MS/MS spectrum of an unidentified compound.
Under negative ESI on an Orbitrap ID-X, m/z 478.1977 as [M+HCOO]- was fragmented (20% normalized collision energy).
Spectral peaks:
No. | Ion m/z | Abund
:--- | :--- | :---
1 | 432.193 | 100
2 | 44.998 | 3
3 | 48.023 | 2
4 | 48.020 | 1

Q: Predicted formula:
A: C25H27N3O4
Q: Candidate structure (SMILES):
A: CC1Cc2cc(-c3ccc(CNC(=O)C4CCC5(CC4)NC(=O)NC5=O)cc3)ccc2O1
